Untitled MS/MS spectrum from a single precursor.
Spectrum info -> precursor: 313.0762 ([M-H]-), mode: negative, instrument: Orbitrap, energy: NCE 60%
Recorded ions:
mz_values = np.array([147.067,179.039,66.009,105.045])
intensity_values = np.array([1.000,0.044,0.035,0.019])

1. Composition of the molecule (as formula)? C15H14N4O2S
2. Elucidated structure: Cc1cc(C)n2nc(SCc3ccccc3C(=O)O)nc2n1
